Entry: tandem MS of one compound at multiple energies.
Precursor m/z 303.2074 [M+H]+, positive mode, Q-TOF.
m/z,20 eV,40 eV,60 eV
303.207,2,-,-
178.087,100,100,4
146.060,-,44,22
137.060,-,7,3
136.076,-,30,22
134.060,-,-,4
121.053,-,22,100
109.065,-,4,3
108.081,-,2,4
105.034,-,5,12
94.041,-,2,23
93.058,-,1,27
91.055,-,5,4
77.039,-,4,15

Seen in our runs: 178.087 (C10H12NO2+) tops the low-energy scan, 121.053 (C7H7NO+) tops the high-energy scan.
1. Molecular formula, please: C18H26N2O2
2. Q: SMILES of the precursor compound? C1CCCC12CCC2NCc1ccc(OC)c(NC(C)=O)c1
